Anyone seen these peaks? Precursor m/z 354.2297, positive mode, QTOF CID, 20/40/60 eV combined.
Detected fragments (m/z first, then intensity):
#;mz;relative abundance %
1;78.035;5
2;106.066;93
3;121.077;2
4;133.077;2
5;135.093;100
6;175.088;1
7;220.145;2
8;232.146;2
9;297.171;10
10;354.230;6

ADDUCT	[M+H]+
FORMULA	C20H27N5O
SMILES	CC(NCC1CCC(=O)N(C2CC2)C1c1cnn(C)c1)c1ccccn1
NAME	(5R,6S)-1-cyclopropyl-6-(1-methyl-1H-pyrazol-4-yl)-5-({[1-(pyridin-2-yl)ethyl]amino}methyl)piperidin-2-one
